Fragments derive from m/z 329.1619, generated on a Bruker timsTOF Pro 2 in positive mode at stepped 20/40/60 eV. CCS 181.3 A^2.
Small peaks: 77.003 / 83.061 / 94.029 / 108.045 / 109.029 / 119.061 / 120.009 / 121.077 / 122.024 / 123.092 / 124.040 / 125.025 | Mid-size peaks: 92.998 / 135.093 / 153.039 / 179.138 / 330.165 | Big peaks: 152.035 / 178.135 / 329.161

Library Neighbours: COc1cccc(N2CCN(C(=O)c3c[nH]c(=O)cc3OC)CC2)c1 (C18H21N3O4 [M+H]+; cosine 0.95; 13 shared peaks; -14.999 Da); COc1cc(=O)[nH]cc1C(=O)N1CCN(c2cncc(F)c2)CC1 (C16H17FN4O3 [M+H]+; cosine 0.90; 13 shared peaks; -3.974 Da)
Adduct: [M+H]+
Formula: C17H20N4O3
Groups: amide; methoxy; pyridine; piperazine
Smiles: COc1cc(=O)[nH]cc1C(=O)N1CCN(c2cnccc2C)CC1
